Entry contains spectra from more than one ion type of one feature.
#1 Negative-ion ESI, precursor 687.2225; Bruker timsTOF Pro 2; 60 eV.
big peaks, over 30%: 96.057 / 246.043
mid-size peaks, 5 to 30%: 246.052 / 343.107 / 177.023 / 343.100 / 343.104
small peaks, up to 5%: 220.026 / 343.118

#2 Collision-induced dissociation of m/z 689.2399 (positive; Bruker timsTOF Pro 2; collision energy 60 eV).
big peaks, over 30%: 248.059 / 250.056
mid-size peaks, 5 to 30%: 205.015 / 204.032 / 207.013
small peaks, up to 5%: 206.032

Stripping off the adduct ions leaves 344.1149 from 687.2225 as [2M-H]-; 344.1163 from 689.2399 as [2M+H]+.
formula: C16H17ClN6O
fragments: from the [2M+H]+ precursor, 248.059 C12H11ClN3O+; 205.015 C10H6ClN2O+; 204.032 C10H7ClN3+
smiles: CCc1nncn1CCNC(=O)c1cc(-c2ccccc2Cl)[nH]n1
